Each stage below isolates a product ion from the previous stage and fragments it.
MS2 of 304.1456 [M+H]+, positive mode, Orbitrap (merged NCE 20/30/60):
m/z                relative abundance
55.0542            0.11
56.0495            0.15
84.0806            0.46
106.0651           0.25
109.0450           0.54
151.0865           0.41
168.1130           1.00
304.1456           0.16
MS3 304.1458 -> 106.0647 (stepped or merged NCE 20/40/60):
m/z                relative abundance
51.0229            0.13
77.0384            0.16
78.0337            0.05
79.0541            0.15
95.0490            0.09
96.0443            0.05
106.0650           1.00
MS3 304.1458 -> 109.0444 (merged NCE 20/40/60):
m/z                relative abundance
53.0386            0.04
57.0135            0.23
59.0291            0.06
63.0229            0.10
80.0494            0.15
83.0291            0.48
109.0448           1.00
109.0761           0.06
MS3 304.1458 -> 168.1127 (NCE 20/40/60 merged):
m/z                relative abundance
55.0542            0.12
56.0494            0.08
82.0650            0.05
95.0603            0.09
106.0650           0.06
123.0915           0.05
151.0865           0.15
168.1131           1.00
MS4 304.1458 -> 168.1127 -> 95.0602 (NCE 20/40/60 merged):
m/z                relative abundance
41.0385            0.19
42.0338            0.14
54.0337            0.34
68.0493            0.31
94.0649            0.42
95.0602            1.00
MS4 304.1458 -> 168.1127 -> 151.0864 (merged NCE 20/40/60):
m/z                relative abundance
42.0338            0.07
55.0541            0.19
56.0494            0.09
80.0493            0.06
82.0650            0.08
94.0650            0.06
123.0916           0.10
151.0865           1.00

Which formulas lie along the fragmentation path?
C16H19FN3O2+ -(C9H11FN2O2)-> C7H8N+
C16H19FN3O2+ -(C9H13N3O2)-> C7H6F+
C16H19FN3O2+ -(C8H5FO)-> C8H14N3O+ -(C3H7NO)-> C5H7N2+
C16H19FN3O2+ -(C8H5FO)-> C8H14N3O+ -(H3N)-> C8H11N2O+
Which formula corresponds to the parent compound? C16H18FN3O2. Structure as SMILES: Nc1cc(C2CCN(C(=O)Cc3cccc(F)c3)CC2)no1. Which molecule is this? 1-[4-(5-AMINO-1,2-OXAZOL-3-YL)PIPERIDIN-1-YL]-2-(3-FLUOROPHENYL)ETHAN-1-ONE.
